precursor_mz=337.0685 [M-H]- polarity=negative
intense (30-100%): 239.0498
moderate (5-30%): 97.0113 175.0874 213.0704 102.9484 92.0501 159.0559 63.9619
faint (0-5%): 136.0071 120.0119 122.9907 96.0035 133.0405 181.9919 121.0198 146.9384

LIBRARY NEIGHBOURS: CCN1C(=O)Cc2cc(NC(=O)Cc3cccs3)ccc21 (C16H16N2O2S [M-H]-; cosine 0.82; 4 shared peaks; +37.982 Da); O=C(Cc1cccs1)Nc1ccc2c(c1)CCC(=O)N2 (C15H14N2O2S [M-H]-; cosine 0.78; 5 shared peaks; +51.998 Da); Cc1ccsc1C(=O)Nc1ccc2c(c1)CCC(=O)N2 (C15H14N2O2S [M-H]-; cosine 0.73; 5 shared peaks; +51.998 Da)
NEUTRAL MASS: 338.0759
FORMULA: C15H18N2O3S2
FRAGMENTS: 239.0498 C10H11N2O3S-; 213.0704 C9H13N2O2S-; 122.9907 C6H3OS-; 120.0119 C3H6NO2S-; 97.0113 C5H5S-; 96.0035 C5H4S-; 92.0501 C6H6N-; 63.9619 O2S-
GROUPS: amide, sulfonamide, benzene ring, thiophene
SMILES: CC(C)NS(=O)(=O)c1ccc(NC(=O)Cc2cccs2)cc1
INSTRUMENT: Orbitrap ID-X
COLLISION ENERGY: NCE 45
